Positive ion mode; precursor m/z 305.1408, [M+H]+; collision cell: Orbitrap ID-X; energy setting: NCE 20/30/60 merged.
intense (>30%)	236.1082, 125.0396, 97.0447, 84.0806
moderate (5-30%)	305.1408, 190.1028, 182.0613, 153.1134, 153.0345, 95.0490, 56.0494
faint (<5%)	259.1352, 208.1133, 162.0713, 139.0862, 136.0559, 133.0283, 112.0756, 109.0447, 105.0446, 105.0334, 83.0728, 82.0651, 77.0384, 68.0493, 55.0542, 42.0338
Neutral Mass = 304.1336
Candidate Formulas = C15H17FN4O2 (-0.1 ppm), C15H25FOS2 (+1.4 ppm), C8H17FN10S (-2.4 ppm), C14H24O5S (-3.0 ppm); 17 CHNOPSFCl formulas within 5 ppm
Formula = C15H17FN4O2
Groups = carboxylic acid, tertiary amine, benzene ring, piperidine, aryl fluoride
Smiles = O=C(O)C(c1ccccc1F)N1CCCC(n2cncn2)C1
